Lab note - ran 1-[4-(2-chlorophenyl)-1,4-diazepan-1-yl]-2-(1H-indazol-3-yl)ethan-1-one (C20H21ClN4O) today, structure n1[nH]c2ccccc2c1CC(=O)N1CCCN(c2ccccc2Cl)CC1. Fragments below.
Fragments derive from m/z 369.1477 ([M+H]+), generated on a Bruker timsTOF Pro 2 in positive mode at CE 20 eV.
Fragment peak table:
369.148 [100%] 211.100 [77%] 216.114 [16%] 159.056 [15%] 242.130 [8%]
CCS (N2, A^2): 183.4
